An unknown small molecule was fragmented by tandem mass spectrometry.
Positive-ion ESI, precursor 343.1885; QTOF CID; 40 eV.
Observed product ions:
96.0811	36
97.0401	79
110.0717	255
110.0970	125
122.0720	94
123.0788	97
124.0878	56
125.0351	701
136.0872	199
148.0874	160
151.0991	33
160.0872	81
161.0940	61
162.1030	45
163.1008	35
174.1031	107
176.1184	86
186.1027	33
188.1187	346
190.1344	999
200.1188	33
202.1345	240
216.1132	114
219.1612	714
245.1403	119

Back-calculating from [M+H]+, 343.1885 - 1.0073 yields a neutral mass of 342.1812 Da.
Accurate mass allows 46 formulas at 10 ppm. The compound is C17H22N6O2 (+2.3 ppm, 10 rings plus double bonds).
Annotated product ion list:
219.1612 C12H19N4+, loss of C5H4N2O2
202.1345 C12H16N3+, loss of C5H7N3O2
190.1344 C11H16N3+, loss of C6H7N3O2
188.1187 C11H14N3+, loss of C6H9N3O2
148.0874 C8H10N3+, loss of C9H13N3O2
136.0872 C7H10N3+, loss of C10H13N3O2
125.0351 C5H5N2O2+, loss of C12H18N4
110.0970 C7H12N+, loss of C10H11N5O2
110.0717 C5H8N3+, loss of C12H15N3O2
Everything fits Cn1c(C(=O)N2CC(c3nc(C4CC4)n[nH]3)C(C3CC3)C2)c[nH]c1=O, a C17H22N6O2 molecule.
